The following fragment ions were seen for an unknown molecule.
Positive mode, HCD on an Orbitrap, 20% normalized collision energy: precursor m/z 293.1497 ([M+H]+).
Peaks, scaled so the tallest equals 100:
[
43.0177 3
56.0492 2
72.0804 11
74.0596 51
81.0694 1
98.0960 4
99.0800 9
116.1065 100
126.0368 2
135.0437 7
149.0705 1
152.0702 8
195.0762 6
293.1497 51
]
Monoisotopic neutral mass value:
292.1423
What's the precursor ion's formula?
C15H21N2O4+
What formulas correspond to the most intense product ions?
152.0702 C8H10NO2+; 116.1065 C6H14NO+; 99.0800 C6H11O+; 74.0596 C3H8NO+; 72.0804 C4H10N+
Which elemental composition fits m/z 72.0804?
C4H10N+
What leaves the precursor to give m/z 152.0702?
C7H11NO2
Formula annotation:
C15H20N2O4
Rings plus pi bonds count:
7
Which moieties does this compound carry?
carboxylic acid, urea, benzene ring
SMILES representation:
CC1CC(NC(=O)NCc2cccc(C(=O)O)c2)C(C)O1
